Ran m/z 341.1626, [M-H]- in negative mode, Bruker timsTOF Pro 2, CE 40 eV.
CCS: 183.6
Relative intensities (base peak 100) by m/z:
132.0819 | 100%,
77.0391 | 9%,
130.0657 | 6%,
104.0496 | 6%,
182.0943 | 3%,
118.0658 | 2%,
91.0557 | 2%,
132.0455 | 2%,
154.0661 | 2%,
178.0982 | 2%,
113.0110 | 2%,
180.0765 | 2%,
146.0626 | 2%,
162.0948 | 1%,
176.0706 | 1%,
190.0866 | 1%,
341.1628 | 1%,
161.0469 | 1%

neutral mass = 342.1692
precursor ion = C18H21N4O3-
fragments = 132.0819 C9H10N-, 130.0657 C9H8N-, 77.0391 C6H5-
formula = C18H22N4O3
rdbe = 10
groups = amide, lactam, benzene ring, morpholine, pyrazole
smiles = O=C(NCCCn1cccn1)C1COCC(=O)N1Cc1ccccc1
